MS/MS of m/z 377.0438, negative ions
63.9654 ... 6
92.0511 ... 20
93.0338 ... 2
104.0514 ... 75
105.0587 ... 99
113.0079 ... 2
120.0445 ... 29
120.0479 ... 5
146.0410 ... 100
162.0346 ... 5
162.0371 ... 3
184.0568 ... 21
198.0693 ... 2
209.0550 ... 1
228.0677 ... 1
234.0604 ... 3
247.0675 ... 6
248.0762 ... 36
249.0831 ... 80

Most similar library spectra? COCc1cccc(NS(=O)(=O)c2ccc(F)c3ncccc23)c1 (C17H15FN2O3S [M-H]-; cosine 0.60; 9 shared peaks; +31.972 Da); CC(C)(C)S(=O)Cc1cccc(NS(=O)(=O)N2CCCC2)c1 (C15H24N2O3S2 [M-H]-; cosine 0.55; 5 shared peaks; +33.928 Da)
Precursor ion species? [M-H]-
Composition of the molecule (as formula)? C17H15FN2O3S2
Can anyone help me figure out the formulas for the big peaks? 146.0410 C9H5FN-; 105.0587 C7H7N-; 92.0511 C6H6N-
Which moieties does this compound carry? aniline nitrogen; sulfonamide; benzene ring; pyridine; aryl fluoride
Structure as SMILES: c1cc(CS(C)=O)cc(NS(=O)(=O)c2ccc(F)c3ncccc23)c1
Instrument: Bruker timsTOF Pro 2
CE: 60 eV
CCS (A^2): 181.0
